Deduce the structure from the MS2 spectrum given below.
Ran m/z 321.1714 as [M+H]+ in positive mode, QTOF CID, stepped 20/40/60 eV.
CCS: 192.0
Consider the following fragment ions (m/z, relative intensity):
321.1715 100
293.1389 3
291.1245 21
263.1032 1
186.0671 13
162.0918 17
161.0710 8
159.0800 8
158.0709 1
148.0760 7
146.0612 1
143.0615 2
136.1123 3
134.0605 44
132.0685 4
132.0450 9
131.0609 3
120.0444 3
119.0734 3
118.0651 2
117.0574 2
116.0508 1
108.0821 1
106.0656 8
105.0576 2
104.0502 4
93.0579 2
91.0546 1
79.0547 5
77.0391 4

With [M+H]+ as the ion type, we get M = 321.1714 - 1.0073 = 320.1641.
The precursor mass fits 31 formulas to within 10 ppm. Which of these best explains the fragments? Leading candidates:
C11H22ClFN8 +0.4 ppm, 92%
C19H20N4O +1.3 ppm, 98%
C16H21FN4O2 -2.3 ppm, 97%
C17H25N2O2P -3.9 ppm, 97%
C18H25ClN2O -4.4 ppm, 88%
Preferred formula C19H20N4O -- +1.3 ppm, RDBE 12, strongest fragment support.
Explaining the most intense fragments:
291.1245 C17H15N4O+, loss of C2H6
186.0671 C10H8N3O+, loss of C9H13N
162.0918 C10H12NO+, loss of C9H9N3
134.0605 C8H8NO+, loss of C11H13N3
132.0450 C8H6NO+, loss of C11H15N3
Annotated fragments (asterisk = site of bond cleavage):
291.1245 *N(C)c1ccc(C(=O)Nc2cccc(-n3ccnc3)c2)cc1
186.0671 *C(=O)Nc1cccc(-n2ccnc2)c1
162.0918 *C(=O)c1ccc(N(C)CC)cc1
134.0605 *C(=O)c1ccc(N(*)C)cc1
Hence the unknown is c1cc(N(C)CC)ccc1C(=O)Nc1cccc(-n2ccnc2)c1, corresponding to C19H20N4O.
